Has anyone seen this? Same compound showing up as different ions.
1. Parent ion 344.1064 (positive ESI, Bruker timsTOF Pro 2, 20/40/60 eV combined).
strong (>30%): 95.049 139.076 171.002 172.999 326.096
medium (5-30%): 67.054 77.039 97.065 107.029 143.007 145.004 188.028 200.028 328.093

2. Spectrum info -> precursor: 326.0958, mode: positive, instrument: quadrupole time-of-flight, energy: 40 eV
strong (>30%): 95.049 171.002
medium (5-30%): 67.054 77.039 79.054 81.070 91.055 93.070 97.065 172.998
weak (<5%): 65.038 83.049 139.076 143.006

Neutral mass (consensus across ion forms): 343.0991 from 344.1064 as [M+H]+, 343.0991 from 326.0958 as [M+H-H2O]+
Formula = C16H19ClFNO4
Fragments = from the [M+H]+ precursor, 326.096 C16H18ClFNO3+; 171.002 C8H5ClFO+; 143.007 C7H5ClF+; 95.049 C6H7O+; 67.054 C5H7+
Smiles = Cc1ccc(C(=O)NCC(C(=O)O)C2CCOCC2)c(F)c1Cl
